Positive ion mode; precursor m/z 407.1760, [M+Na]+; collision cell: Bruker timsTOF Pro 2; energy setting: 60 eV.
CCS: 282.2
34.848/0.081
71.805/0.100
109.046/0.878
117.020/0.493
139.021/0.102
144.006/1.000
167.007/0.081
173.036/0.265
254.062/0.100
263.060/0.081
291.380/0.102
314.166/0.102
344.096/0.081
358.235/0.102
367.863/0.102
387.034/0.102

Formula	C22H25FN2O3
Fragments	254.062 C15H9FNO2+; 144.006 C6H3NNaO2+; 109.046 C7H6F+
Diagnostic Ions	109.046 = fluorobenzyl
Smiles	O=C(NC1CCOC2(CCCC2)C1)c1cccnc1OCc1ccccc1F
